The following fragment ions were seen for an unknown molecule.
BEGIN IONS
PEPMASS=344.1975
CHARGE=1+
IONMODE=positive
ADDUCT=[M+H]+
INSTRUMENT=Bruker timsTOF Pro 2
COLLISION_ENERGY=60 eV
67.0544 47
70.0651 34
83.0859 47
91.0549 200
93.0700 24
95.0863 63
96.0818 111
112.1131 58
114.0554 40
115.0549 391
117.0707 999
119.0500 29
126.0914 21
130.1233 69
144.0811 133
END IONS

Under [M+H]+, neutral M equals 344.1975 - 1.0073 = 343.1902 Da.
40 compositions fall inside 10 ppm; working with C19H25N3O3 (+1.8 ppm; RDBE 9).
Here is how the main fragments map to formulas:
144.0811 C10H10N+, loss of C9H16N2O3
130.1233 C7H16NO+, loss of C12H10N2O2
112.1131 C7H14N+, loss of C12H12N2O3
96.0818 C6H10N+, loss of C13H16N2O3
95.0863 C7H11+, loss of C12H15N3O3
91.0549 C7H7+, loss of C12H19N3O3
83.0859 C6H11+, loss of C13H15N3O3
Structural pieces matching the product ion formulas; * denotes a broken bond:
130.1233 *N1CCC(C)(CO)CC1
112.1131 *CC1(C)CCN(*)CC1
96.0818 *N1CCC(*)(C)CC1
91.0549 *c1ccc(C)cc1
Spectrum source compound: O=C(NCc1coc(-c2ccc(C)cc2)n1)N1CCC(C)(CO)CC1, C19H25N3O3.
